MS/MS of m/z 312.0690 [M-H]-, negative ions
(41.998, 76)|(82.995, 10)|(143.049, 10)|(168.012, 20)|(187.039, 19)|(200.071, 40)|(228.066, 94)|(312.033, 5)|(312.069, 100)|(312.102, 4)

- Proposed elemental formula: C17H15NO3S
- Key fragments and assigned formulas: 228.066 C13H10NO3-; 200.071 C12H10NO2-; 168.012 C7H6NO2S-; 143.049 C10H7O-; 82.995 C4H3S-; 41.998 CNO-
- Inferred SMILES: OC(CNC(=O)c1cccs1)c1ccc(-c2ccco2)cc1
- Instrument: Orbitrap ID-X
- Collision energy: NCE 20%
